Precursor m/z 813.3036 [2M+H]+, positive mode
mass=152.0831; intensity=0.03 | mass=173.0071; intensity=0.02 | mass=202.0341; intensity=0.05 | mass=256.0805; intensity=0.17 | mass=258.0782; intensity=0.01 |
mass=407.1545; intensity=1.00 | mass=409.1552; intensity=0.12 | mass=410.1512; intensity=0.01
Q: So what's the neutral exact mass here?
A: 406.1475
Q: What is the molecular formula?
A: C19H23FN4O3S
Q: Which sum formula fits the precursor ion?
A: C38H47F2N8O6S2+
Q: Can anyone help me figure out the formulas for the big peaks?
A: 256.0805 C12H15FNO2S+
Q: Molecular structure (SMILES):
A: Cc1ccc(S(=O)(=O)N2CCCC(n3ncc(N4CCC4)cc3=O)C2)c(F)c1
Q: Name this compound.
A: 5-(azetidin-1-yl)-2-[1-(2-fluoro-4-methylbenzenesulfonyl)piperidin-3-yl]-2,3-dihydropyridazin-3-one
Q: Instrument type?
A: Bruker timsTOF Pro 2
Q: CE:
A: stepped 20/40/60 eV
Q: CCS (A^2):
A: 287.8
